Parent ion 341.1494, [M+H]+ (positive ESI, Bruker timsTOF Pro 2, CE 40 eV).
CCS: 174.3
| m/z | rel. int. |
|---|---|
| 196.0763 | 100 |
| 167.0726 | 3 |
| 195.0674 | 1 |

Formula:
C19H20N2O4
Which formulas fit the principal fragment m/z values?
196.0763 C13H10NO+
Sum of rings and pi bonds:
11
List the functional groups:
carboxylic acid; amide; aniline nitrogen; benzene ring; morpholine
Candidate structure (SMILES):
O=C(O)CC1CN(C(=O)c2ccccc2Nc2ccccc2)CCO1
